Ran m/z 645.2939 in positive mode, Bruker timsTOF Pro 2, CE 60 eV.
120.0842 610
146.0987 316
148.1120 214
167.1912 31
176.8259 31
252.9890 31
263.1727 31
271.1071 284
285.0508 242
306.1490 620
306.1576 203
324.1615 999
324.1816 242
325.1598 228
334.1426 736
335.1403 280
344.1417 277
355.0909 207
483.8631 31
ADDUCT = [2M+Na]+
NEUTRAL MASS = 311.1508
FORMULA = C14H21F4NO2
SMILES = O=C(CC1CCC(C(F)(F)F)CC1)N1CC(F)CC1CO
NAME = 1-[(2S,4S)-4-fluoro-2-(hydroxymethyl)pyrrolidin-1-yl]-2-[4-(trifluoromethyl)cyclohexyl]ethan-1-one
